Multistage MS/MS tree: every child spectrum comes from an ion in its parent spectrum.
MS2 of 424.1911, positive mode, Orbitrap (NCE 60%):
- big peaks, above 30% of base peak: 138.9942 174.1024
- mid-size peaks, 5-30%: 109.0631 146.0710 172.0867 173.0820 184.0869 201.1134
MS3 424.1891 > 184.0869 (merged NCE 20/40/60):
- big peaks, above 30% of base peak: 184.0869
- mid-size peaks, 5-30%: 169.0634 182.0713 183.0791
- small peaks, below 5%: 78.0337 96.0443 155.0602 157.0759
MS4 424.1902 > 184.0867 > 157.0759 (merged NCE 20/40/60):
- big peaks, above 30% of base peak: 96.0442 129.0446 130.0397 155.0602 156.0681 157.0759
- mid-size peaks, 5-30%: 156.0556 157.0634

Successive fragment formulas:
C23H27ClN5O+ -(C12H17ClN2O)-> C11H10N3+ -(CHN)-> C10H9N2+
Adduct: [M+H]+
Formula: C23H26ClN5O
Smiles: O=C(c1ccccc1Cl)N1CCC2(CC1)Nc1cccnc1N=C2NC1CCCC1
Name: 1-(2-CHLOROBENZOYL)-N-CYCLOPENTYL-1'H-SPIRO[PIPERIDINE-4,2'-PYRIDO[2,3-B]PYRAZIN]-3'-AMINE
